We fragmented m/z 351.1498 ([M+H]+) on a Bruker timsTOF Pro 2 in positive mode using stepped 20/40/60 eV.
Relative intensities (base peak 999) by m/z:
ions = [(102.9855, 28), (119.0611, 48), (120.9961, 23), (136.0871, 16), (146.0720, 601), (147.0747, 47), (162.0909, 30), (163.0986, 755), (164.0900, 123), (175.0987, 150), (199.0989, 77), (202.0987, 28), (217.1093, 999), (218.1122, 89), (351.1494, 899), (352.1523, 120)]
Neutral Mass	350.1413
Precursor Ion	C16H23N4O3S+
Fragments	217.1093 C11H13N4O+, 163.0986 C8H11N4+, 146.0720 C8H8N3+
Formula	C16H22N4O3S
Rdbe	8
Groups	amide, pyrimidine
Smiles	Cc1[nH]c2ncnc(NC(=O)CCS(=O)(=O)C3CCCC3)c2c1C
